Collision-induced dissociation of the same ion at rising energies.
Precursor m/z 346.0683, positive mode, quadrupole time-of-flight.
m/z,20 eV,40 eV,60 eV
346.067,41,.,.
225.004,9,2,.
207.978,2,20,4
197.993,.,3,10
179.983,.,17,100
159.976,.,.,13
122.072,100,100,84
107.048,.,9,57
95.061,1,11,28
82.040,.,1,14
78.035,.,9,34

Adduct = [M+H]+
Fragments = 207.978 C7H2ClF3NO+; 179.983 C6H2ClF3N+; 159.976 C6HClF2N+; 82.040 C3H4N3+
Formula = C13H11ClF3N5O
Smiles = O=C(NC1(c2nnc[nH]2)CCC1)c1ncc(C(F)(F)F)cc1Cl
